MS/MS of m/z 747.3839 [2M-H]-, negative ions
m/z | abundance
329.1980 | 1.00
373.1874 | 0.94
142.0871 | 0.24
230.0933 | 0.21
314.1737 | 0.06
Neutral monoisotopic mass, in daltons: 374.1954
Neutral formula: C19H26N4O4
Peak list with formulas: 329.1980 C18H25N4O2-; 230.0933 C12H12N3O2-; 142.0871 C7H12NO2-
Predicted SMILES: Cc1nc2c(c(C)c1CCC(=O)N1CCCC(C(=O)O)C1C)c(=O)[nH]n2C
Instrument: Bruker timsTOF Pro 2
Collision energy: 60 eV
Collision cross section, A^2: 263.1
